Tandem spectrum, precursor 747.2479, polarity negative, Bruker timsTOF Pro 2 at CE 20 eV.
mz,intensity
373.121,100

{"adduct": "[2M-H]-", "formula": "C19H19FN2O5", "precursor_ion": "C38H37F2N4O10-"}
